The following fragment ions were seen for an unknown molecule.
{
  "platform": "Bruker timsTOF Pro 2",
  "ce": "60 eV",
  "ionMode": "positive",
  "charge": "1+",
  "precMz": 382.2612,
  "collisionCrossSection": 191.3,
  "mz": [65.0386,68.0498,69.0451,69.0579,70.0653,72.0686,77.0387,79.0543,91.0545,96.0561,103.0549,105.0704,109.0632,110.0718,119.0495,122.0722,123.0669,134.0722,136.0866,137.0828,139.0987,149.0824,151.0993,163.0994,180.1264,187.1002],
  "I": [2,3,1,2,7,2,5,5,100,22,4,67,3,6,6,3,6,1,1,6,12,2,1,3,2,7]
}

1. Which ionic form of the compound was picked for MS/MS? [M+H]+
2. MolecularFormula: C22H31N5O
3. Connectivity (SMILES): c1cc(N)nc(CN(C)C2CCN(C(=O)C(c3ccccc3)C(C)CC)C2)n1
4. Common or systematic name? 1-(3-{[(4-aminopyrimidin-2-yl)methyl](methyl)amino}pyrrolidin-1-yl)-3-methyl-2-phenylpentan-1-one
